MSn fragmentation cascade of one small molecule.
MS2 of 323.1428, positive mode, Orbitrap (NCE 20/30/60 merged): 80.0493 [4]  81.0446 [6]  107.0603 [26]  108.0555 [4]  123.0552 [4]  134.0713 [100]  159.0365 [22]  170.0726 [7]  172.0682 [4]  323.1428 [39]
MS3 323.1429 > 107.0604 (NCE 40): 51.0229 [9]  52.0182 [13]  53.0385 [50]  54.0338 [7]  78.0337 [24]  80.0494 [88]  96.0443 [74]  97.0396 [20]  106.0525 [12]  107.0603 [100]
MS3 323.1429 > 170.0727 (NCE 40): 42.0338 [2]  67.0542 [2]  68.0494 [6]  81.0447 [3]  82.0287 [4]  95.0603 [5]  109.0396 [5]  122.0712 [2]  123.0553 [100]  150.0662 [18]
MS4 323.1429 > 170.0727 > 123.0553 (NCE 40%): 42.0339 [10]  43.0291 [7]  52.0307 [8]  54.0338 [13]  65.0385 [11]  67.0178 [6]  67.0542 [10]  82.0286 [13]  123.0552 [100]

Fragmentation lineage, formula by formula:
C14H17F2N6O+ -(C8H10F2N4O)-> C6H7N2+
C14H17F2N6O+ -(C7H8FN3)-> C7H9FN3O+ -(CH2FN)-> C6H7N2O+
1. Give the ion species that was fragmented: [M+H]+
2. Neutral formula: C14H16F2N6O
3. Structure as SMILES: CN(C(=O)c1cn(C)nc1C(F)F)C1CN(c2cnccn2)C1
